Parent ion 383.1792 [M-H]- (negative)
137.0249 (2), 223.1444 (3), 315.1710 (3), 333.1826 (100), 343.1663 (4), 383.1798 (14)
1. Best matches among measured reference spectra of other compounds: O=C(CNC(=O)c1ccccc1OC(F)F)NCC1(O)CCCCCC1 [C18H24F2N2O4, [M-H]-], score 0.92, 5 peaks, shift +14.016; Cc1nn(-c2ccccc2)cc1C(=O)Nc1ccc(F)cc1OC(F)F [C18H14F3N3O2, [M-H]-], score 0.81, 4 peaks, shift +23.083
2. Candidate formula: C19H26F2N2O4
3. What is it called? N-(2-cyclohexyl-2-hydroxypropyl)-2-{[2-(difluoromethoxy)phenyl]formamido}acetamide
4. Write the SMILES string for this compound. CC(O)(CNC(=O)CNC(=O)c1ccccc1OC(F)F)C1CCCCC1
5. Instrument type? Bruker timsTOF Pro 2
6. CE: 20 eV
7. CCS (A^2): 185.8
